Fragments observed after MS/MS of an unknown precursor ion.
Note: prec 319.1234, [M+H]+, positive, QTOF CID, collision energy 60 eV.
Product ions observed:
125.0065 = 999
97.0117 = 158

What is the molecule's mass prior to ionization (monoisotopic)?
318.1150
Formula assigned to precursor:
C15H19N4O2S+
What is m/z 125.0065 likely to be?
C6H5OS+
Formula:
C15H18N4O2S
Rings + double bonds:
9
Functional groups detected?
amide; methoxy; piperazine; thiophene; pyrimidine
Translate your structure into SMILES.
COc1ccnc(N2CCN(C(=O)c3ccc(C)s3)CC2)n1
